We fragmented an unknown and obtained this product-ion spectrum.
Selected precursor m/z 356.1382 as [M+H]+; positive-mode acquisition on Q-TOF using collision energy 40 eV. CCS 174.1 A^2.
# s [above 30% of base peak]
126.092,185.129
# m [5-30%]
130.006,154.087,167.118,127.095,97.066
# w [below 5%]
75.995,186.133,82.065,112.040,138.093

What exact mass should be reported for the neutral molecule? 355.1299. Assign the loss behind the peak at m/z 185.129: C7H6ClNO2. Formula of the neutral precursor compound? C16H22ClN3O4. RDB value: 7. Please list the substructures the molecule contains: amide, pyrrolidine, aryl chloride. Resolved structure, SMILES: O=C(CCc1c(C)noc1Cl)N1CC2COCCC2(C(=O)NC)C1.
